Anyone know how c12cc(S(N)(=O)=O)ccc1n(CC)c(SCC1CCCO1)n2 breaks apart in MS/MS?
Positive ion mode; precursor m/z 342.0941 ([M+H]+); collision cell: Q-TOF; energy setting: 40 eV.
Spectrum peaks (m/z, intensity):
strong (>30%): 258.0371
medium (5-30%): 67.0540 85.0651 230.0055 260.0331 342.0940
weak (<5%): 65.0384 150.0244 177.0485 178.0564 232.0004 256.0220
CCS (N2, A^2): 180.3
